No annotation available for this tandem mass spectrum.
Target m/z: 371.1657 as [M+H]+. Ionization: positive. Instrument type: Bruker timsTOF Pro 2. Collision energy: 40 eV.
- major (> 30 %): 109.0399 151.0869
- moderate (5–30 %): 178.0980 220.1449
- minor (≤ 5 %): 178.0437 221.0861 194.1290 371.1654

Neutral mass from [M+H]+: 371.1657 - 1.0073 = 370.1584 Da.
82 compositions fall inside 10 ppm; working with C18H22N6OS (+2.3 ppm; RDBE 11).
Can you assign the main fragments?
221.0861 C10H13N4S+, loss of C8H10N2O
220.1449 C12H18N3O+, loss of C6H5N3S
178.0980 C9H12N3O+, loss of C9H11N3S
178.0437 C8H8N3S+, loss of C10H15N3O
151.0869 C8H11N2O+, loss of C10H12N4S
109.0399 C5H5N2O+, loss of C13H18N4S
What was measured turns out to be Cc1cc(C(=O)N2CCN(c3ncnc4ccsc34)CC2)nn1C(C)C, i.e. C18H22N6OS.
